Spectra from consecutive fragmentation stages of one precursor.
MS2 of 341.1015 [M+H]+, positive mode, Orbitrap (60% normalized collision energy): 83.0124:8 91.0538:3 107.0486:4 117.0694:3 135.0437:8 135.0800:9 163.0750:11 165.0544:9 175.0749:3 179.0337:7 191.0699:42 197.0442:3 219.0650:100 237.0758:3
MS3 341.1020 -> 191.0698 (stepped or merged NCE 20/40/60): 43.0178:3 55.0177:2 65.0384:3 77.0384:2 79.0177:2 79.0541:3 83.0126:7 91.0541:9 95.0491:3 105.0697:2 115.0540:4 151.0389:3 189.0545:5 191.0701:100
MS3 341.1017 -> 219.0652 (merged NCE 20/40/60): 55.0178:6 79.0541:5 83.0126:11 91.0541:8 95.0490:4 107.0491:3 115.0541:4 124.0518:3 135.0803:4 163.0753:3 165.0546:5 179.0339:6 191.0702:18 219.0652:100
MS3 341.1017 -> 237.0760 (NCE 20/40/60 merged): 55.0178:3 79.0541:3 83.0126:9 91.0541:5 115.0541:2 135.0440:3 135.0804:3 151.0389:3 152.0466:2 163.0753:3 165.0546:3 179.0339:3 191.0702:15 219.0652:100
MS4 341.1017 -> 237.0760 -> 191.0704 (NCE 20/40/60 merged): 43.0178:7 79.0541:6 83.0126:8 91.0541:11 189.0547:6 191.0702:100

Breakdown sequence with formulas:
C19H17O6+ -(C8H6O3)-> C11H11O3+
C19H17O6+ -(C7H6O2)-> C12H11O4+
- Formula: C19H16O6
- Assign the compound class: Homoisoflavonoids
- Biosynthetic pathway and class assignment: Polyketides > Chromanes > Chromones
- Putative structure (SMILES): Cc1c(O)c(C)c2occ(Cc3ccc4c(c3)OCO4)c(=O)c2c1O
- Compound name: Methylophiopogonone A
